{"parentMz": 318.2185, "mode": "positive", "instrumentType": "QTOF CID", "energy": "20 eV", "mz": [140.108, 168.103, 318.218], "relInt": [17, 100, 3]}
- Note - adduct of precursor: [M+H]+
- Neutral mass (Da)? 317.2103
- Neutral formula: C18H27N3O2
- In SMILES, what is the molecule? N(Cc1cccc(N(C)C)c1)C(=O)CN1CCCCCCC1=O
